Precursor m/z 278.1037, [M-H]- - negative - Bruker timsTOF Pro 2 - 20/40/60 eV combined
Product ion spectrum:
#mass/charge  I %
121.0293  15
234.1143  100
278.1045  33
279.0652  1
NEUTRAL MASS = 279.1107
PRECURSOR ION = C14H16NO5-
FRAGMENTS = 234.1143 C13H16NO3-; 121.0293 C7H5O2-
NEUTRAL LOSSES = CO2 (carbon dioxide) to 234.1143
FORMULA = C14H17NO5
RDBE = 7
GROUPS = carboxylic acid, amide, methoxy, benzene ring, morpholine
SMILES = COCC1CN(C(=O)c2ccc(C(=O)O)cc2)CCO1
